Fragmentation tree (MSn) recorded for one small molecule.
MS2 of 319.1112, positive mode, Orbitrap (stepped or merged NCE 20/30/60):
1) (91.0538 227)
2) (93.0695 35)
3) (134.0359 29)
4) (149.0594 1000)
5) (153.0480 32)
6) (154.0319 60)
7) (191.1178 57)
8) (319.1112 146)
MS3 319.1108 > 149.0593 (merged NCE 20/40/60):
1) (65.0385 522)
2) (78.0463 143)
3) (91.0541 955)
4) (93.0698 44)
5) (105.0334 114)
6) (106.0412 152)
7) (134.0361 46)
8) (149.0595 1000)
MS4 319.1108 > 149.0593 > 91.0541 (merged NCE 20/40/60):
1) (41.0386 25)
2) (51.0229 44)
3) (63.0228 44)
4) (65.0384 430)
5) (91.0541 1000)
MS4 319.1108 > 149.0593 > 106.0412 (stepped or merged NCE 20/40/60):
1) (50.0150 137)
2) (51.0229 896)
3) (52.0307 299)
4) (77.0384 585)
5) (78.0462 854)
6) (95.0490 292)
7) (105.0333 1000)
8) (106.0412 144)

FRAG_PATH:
C16H19N2O3S+ -(C7H10N2OS)-> C9H9O2+ -(C2H2O2)-> C7H7+
C16H19N2O3S+ -(C7H10N2OS)-> C9H9O2+ -(C2H3O)-> C7H6O+
1. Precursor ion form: [M+H]+
2. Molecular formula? C16H18N2O3S
3. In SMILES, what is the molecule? COc1c(C)cccc1C(=O)NCCNC(=O)c1cccs1
4. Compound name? N-(2-{[(2-methoxy-3-methylphenyl)carbonyl]amino}ethyl)thiophene-2-carboxamide
